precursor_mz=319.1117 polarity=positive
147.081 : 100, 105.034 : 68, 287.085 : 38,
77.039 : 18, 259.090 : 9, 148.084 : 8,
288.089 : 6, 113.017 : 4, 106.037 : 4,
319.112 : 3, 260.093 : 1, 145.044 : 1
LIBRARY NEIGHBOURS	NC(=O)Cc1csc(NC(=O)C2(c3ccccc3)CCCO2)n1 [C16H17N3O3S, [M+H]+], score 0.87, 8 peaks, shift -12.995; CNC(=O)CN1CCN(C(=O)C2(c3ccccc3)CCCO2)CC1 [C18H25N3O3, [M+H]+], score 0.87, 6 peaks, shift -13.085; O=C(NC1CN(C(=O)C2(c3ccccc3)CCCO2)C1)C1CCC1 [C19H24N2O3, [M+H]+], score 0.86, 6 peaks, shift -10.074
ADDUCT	[M+H]+
CANDIDATE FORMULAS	C10H24Cl2N4OS (-1.1 ppm), C16H18N2O3S (+1.9 ppm), C8H22N4O5S2 (+4.0 ppm), C12H22F3O2PS (+4.4 ppm), C14H17F3N2OS (+9.6 ppm); 64 CHNOPSFCl formulas within 10 ppm
FORMULA	C16H18N2O3S
FRAGMENTS	287.085 C15H15N2O2S+; 259.090 C14H15N2OS+; 147.081 C10H11O+; 105.034 C7H5O+; 77.039 C6H5+
GROUPS	amide; methoxy; benzene ring; thiazole
SMILES	COCc1csc(NC(=O)C2(c3ccccc3)CCCO2)n1
INSTRUMENT	Bruker timsTOF Pro 2
COLLISION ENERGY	stepped 20/40/60 eV
CCS	175.6
